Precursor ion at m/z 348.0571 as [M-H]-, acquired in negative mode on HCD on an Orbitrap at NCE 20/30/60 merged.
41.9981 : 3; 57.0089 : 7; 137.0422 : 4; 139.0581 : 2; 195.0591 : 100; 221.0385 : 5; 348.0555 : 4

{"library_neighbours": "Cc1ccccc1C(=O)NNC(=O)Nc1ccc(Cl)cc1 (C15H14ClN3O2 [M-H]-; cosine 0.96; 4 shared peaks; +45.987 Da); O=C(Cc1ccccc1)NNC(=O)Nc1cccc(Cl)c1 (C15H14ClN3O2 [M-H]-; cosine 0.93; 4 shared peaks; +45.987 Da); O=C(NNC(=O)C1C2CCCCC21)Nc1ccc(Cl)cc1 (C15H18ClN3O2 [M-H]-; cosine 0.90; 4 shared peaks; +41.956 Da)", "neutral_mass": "349.0652", "formula": "C16H16ClN3O2S", "fragments": "221.0385 C10H9N2O2S-; 195.0591 C9H11N2OS-; 137.0422 C8H9S-; 57.0089 CHN2O-", "diagnostic_ions": "41.9981 = cyanate", "groups": "amide; urea; benzene ring; thiophene; aryl chloride", "smiles": "O=C(NNC(=O)c1csc2c1CCCC2)Nc1cccc(Cl)c1"}
